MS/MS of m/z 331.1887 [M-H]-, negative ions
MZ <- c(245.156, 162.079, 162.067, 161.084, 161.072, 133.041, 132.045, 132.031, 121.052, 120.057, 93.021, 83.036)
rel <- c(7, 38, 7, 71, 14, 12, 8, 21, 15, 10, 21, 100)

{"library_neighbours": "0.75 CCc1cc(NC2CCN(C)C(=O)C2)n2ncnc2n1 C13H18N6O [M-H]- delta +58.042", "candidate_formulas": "C16H24N6O2 (-0.3 ppm), C11H27F3N6S (-3.1 ppm), C13H25FN6O3 (-3.7 ppm), C14H29N4O3P (-5.3 ppm), C18H30F2OS (-7.7 ppm); 24 CHNOPSFCl formulas within 10 ppm", "formula": "C16H24N6O2", "fragments": "162.079 C7H8N5-, 161.084 C8H9N4-, 132.031 C5H2N5-", "smiles": "CCc1cc(NC2CCN(C(=O)CCOC)CC2)n2ncnc2n1", "instrument": "Bruker timsTOF Pro 2", "collision_energy": "60 eV", "ccs": "194.3"}
